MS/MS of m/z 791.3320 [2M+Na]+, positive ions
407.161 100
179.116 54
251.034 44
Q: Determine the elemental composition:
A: C19H21FN6O2
Q: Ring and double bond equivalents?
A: 12
Q: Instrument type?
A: Bruker timsTOF Pro 2
Q: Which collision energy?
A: 60 eV
Q: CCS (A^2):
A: 269.4
